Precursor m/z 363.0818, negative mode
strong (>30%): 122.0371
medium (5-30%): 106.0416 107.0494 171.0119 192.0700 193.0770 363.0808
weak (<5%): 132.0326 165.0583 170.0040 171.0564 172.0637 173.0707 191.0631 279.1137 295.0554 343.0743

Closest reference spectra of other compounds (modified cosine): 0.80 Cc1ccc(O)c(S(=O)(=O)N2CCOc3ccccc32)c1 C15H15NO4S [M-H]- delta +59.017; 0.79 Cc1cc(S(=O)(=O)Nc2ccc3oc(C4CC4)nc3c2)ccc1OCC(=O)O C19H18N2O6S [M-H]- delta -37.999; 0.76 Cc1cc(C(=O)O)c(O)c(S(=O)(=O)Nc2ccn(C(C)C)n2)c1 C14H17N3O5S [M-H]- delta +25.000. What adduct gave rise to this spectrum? [M-H]-. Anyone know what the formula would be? C17H17FN2O4S. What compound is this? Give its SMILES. c1cc(NS(=O)(=O)c2cc(C)ccc2O)cc(NC(=O)C2CC2)c1F. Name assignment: N-[2-fluoro-5-(2-hydroxy-5-methylbenzenesulfonamido)phenyl]cyclopropanecarboxamide. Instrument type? Bruker timsTOF Pro 2. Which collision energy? 40 eV. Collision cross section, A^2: 191.3.
